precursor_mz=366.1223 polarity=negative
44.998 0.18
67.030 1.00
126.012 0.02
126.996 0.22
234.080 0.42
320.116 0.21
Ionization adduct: [M+HCOO]-. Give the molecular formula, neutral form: C16H20ClN3O2. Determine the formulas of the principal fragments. 320.116 C16H19ClN3O2-; 126.996 C6H4ClO-; 67.030 C3H3N2-. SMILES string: n1(CCCNC(=O)C(C)(C)Oc2ccc(Cl)cc2)ccnc1. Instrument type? Orbitrap ID-X, MSn scans merged into one pseudo-MS2. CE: merged NCE 15/20/40/60.
